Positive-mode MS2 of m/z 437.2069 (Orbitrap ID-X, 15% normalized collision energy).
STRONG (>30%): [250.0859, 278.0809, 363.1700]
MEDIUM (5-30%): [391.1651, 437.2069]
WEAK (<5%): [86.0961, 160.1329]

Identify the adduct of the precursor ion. [M+H]+. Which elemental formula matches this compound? C25H28N2O5. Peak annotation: 363.1700 C22H23N2O3+; 278.0809 C17H12NO3+; 250.0859 C16H12NO2+. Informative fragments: 86.0961 = leucine/isoleucine immonium. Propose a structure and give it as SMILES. CCOC(=O)C(CC(C)C)NC(=O)C(Cc1ccccc1)N1C(=O)c2ccccc2C1=O.
